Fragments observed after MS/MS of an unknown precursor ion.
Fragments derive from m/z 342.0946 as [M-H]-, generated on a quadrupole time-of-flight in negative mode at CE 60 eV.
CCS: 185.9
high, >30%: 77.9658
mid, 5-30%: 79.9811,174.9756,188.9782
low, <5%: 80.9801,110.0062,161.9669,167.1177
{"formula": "C14H21N3O3S2", "smiles": "NS(=O)(=O)c1ccc(CNC(=O)C(C2CC2)N2CCCC2)s1"}
